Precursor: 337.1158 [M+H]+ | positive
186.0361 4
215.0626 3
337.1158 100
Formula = C17H15F3N2O2
Rdbe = 10
Smiles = COc1ccc(-c2cccnc2)cc1NC(=O)C1(C(F)(F)F)CC1
Instrument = Orbitrap ID-X
Collision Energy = 20% (normalized)
